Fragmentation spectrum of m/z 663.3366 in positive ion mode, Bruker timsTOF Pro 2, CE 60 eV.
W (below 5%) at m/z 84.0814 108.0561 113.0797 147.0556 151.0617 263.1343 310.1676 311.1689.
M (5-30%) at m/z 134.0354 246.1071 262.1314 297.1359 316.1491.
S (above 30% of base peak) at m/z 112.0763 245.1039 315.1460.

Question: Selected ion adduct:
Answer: [2M+H]+
Question: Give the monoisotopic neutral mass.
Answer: 331.1644
Question: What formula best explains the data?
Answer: C16H21N5O3
Question: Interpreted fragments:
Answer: 315.1460 C16H19N4O3+, 297.1359 C16H17N4O2+, 262.1314 C12H16N5O2+, 245.1039 C12H13N4O2+, 151.0617 C6H7N4O+, 134.0354 C6H4N3O+, 112.0763 C6H10NO+, 84.0814 C5H10N+
Question: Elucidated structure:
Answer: C1CC(c2nc(-c3cc(C(N)=O)c[nH]3)no2)CCN1C(=O)C(C)C
